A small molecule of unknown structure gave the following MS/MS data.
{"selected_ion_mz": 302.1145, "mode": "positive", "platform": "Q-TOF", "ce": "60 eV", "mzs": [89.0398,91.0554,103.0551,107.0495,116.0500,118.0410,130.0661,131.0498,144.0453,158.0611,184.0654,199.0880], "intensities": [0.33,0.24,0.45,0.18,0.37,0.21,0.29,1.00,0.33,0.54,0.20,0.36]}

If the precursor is [M+H]+, then M = 302.1145 - 1.0073 = 301.1072 Da.
Formula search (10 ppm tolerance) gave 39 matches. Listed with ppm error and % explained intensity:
C15H15N3O4 +3.2 ppm, 100%
C13H12FN7O -5.0 ppm, 100%
C9H16N7O3P +6.6 ppm, 100%
C15H16ClN5 -7.3 ppm, 100%
C10H13F2N7O2 -8.8 ppm, 100%
C15H15N3O4 and C15H16ClN5 explain the fragments about equally well. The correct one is C15H15N3O4 (+3.2 ppm, RDBE 10).
Top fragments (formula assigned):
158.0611 C10H8NO+, loss of C5H8N2O3
144.0453 C9H6NO+, loss of C6H10N2O3
131.0498 C9H7O+, loss of C6H9N3O3
130.0661 C9H8N+, loss of C6H8N2O4
116.0500 C8H6N+, loss of C7H10N2O4
103.0551 C8H7+, loss of C7H9N3O4
89.0398 C7H5+, loss of C8H11N3O4
It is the C15H15N3O4 compound drawn as c1cc(O)cc(C2CN(c3cnc(C(=O)O)cn3)CCO2)c1.
